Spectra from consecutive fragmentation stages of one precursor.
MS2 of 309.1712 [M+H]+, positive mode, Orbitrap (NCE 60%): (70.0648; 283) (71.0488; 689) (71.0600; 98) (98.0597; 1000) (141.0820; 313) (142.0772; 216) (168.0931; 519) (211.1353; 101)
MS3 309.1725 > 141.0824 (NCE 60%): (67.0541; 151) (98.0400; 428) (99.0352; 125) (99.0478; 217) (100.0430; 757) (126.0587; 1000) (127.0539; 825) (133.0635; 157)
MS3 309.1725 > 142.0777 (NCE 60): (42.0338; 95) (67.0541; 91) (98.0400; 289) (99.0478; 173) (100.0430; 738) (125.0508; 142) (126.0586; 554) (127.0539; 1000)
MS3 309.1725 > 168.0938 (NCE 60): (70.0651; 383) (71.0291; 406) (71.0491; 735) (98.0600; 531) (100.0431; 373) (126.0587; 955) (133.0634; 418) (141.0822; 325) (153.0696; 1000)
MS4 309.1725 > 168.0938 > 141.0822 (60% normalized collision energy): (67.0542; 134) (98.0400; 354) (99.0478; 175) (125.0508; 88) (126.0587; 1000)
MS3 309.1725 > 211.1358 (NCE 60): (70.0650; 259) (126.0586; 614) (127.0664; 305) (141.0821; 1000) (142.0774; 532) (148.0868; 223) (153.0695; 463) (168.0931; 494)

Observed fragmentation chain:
C15H22FN4O2+ -(C9H13NO2)-> C6H9FN3+
C15H22FN4O2+ -(C7H11NO2)-> C8H11FN3+ -(CHN)-> C7H10FN2+
C15H22FN4O2+ -(C5H6O2)-> C10H16FN4+
Formula	C15H21FN4O2
Smiles	CCc1ncnc(N2CCN(C(=O)C3CCCO3)CC2)c1F
